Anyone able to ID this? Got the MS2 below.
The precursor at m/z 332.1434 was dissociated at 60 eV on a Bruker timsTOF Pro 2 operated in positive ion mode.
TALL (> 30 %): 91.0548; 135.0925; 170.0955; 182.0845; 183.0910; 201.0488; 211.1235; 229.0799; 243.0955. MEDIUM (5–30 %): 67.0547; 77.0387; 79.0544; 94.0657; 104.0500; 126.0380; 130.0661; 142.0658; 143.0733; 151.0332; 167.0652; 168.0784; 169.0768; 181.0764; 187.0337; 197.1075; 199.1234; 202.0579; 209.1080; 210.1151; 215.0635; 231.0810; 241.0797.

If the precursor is [M+H]+, then M = 332.1434 - 1.0073 = 331.1361 Da.
Formula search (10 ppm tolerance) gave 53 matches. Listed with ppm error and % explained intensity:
C8H23FN7O2PS +1.7 ppm, 76%
C17H21N3O2S +2.0 ppm, 96%
C10H18FN9OS +6.7 ppm, 97%
Equal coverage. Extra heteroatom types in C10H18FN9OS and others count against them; C17H21N3O2S stands (+2.0 ppm, RDBE 9).
My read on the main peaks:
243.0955 C14H15N2S+, loss of C3H7NO2
229.0799 C13H13N2S+, loss of C4H9NO2
201.0488 C11H9N2S+, loss of C6H13NO2
199.1234 C13H15N2+, loss of C4H7NO2S
187.0337 C10H7N2S+, loss of C7H15NO2
183.0910 C12H11N2+, loss of C5H11NO2S
182.0845 C12H10N2+, loss of C5H12NO2S
169.0768 C11H9N2+, loss of C6H13NO2S
104.0500 C7H6N+, loss of C10H16N2O2S
Putative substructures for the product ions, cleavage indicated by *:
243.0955 *CSc1nc2c(n1-c1ccccc1)CCCC2
229.0799 *Sc1nc2c(n1-c1ccccc1)CCCC2
199.1234 *c1nc2c(n1-c1ccccc1)CCCC2
Answer: N-methoxy-N-methyl-2-[(1-phenyl-4,5,6,7-tetrahydro-1H-1,3-benzodiazol-2-yl)sulfanyl]acetamide; C17H21N3O2S; CON(C)C(=O)CSc1nc2c(n1-c1ccccc1)CCCC2
